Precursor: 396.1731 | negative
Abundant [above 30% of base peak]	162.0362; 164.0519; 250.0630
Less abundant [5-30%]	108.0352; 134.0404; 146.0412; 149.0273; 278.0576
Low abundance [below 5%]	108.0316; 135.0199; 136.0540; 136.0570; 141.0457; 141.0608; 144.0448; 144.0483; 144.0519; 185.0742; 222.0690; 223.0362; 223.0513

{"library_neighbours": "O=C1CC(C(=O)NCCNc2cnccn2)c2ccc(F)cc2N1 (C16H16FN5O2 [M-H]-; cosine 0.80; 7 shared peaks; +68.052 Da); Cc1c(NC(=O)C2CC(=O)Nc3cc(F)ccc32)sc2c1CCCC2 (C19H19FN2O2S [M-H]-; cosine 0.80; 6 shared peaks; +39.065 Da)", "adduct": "[M-H]-", "candidate_formulas": "C22H24FN3O3 (+0.5 ppm), C15H21F2N9O2 (+4.4 ppm), C16H26F3N3O5 (-5.2 ppm); 88 CHNOPSFCl formulas within 10 ppm", "formula": "C22H24FN3O3", "groups": "amide, lactam, benzene ring, pyridine, aryl fluoride", "smiles": "O=C1CCc2cc(C(=O)Nc3ncccc3OCC3CCCCC3)c(F)cc2N1", "instrument": "Bruker timsTOF Pro 2", "collision_energy": "60 eV", "ccs": "200.3"}
